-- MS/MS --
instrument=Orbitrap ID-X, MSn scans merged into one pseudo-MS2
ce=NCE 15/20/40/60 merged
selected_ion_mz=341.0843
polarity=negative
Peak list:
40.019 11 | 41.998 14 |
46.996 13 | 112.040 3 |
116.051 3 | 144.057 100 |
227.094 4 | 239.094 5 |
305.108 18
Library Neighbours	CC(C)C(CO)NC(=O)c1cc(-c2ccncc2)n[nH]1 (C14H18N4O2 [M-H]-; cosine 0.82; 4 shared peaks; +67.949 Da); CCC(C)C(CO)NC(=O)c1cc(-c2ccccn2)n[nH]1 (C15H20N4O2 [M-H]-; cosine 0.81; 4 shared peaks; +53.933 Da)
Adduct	[M+Cl]-
Formula	C14H18N4O2S
Neutral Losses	ClH (hydrogen chloride) to 305.108
Smiles	CSCCC(CO)NC(=O)c1cc(-c2ccccn2)n[nH]1
